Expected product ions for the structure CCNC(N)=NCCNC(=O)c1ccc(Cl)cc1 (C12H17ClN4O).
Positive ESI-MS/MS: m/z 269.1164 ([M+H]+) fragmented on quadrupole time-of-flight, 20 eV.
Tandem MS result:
MZ=182.037; height=100; assignment=C9H9ClNO+ / MZ=269.117; height=48; assignment=C12H18ClN4O+ / MZ=252.090; height=17; assignment=C12H15ClN3O+ / MZ=199.064; height=13 / MZ=224.059; height=8; assignment=C10H11ClN3O+ / MZ=138.995; height=7; assignment=C7H4ClO+
MZ=88.087; height=6; assignment=C3H10N3+ / MZ=166.043; height=3; assignment=C9H9ClN+
